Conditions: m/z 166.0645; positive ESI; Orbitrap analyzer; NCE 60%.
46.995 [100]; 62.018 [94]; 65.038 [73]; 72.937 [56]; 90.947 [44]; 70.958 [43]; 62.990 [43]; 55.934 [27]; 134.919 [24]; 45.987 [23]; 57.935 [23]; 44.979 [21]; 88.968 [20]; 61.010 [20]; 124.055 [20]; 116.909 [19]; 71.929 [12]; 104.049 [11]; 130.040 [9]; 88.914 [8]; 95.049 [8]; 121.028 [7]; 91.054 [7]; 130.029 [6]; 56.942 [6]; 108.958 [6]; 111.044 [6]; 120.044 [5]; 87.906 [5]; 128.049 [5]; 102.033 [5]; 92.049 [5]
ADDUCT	[M+H-2H2O]+
NEUTRAL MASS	201.0790
CANDIDATE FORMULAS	C7H12ClN5 (+1.1 ppm), C12H11NO2 (-3.1 ppm), C5H8FN7O (+4.6 ppm); 5 CHNOPSFCl formulas within 5 ppm
FORMULA	C12H11NO2
